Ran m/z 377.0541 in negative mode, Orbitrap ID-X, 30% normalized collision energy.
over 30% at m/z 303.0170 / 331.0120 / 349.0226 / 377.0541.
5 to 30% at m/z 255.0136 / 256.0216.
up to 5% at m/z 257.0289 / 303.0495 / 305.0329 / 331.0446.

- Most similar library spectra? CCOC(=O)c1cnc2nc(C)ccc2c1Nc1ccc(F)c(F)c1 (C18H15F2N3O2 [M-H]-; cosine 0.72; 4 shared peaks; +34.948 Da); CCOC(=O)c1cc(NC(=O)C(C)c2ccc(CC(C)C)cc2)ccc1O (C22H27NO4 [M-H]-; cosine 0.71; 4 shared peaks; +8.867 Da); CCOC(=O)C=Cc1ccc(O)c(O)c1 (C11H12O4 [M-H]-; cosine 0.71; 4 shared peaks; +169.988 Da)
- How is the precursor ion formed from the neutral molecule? [M-H]-
- Suggest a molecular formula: C16H15FN4O2S2
- From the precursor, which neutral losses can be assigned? C2H4 (ethylene) to 349.0226; C2H6O (ethanol) to 331.0120
- Structure, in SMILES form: CCOC(=O)c1sc2nc(SC)nc(Nc3ccc(F)cc3)c2c1N
